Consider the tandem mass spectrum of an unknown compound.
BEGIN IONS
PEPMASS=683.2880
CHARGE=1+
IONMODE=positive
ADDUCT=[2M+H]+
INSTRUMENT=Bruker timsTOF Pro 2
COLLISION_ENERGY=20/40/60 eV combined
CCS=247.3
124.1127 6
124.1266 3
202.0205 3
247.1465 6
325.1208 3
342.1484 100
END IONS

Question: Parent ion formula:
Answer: C30H47N6O8S2+
Question: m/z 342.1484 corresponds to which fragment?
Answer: C15H24N3O4S+
Question: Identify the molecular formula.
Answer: C15H23N3O4S
Question: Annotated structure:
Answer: CS(=O)(=O)NCc1ccc(C(=O)NC2CC2C2CCNCC2)o1
